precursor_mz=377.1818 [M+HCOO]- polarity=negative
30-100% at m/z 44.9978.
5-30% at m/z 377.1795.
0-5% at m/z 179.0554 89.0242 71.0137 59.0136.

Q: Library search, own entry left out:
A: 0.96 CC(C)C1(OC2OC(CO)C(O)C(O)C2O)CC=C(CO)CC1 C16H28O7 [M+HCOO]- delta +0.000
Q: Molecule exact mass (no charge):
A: 332.1835
Q: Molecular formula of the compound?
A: C16H28O7
Q: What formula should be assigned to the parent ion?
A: C17H29O9-
Q: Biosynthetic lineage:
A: Terpenoids; Monoterpenoids; Acyclic monoterpenoids
Q: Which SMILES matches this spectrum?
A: C1(O)C(O)C(CO)OC(OCC=C(C)C(O)CC=C(C)C)C1O
Q: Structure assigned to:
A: Rosiridin
Q: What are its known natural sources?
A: Rhodiola rosea, Rhodiola sachalinensis, Rhodiola sinuata, Rhodiola linearifolia, among others
Q: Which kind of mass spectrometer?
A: Orbitrap ID-X, MSn scans merged into one pseudo-MS2
Q: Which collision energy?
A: merged NCE 15/20/40/60
